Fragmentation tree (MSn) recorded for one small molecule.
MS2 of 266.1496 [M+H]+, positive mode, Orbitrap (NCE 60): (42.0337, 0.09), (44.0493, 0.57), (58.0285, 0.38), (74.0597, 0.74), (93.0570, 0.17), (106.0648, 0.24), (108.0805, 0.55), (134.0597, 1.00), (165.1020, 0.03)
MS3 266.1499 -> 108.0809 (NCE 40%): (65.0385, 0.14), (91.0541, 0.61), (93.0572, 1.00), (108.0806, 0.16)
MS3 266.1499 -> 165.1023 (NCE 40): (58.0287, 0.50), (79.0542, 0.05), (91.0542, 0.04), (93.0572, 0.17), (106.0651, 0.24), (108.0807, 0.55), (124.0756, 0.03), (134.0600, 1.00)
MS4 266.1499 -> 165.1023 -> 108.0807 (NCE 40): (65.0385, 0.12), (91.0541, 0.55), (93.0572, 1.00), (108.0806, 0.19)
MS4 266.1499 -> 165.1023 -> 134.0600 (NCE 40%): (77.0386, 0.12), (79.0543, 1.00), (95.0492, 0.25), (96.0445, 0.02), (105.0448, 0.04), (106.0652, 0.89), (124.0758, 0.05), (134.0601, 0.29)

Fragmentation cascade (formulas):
C13H20N3O3+ -(C6H10N2O3)-> C7H10N+
C13H20N3O3+ -(C4H7NO2)-> C9H13N2O+ -(C2H3NO)-> C7H10N+
C13H20N3O3+ -(C4H7NO2)-> C9H13N2O+ -(CH5N)-> C8H8NO+
Q: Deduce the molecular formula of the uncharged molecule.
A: C13H19N3O3
Q: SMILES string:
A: C(N)(COC)C(=O)Nc1ccc(C(=O)NC)cc1C
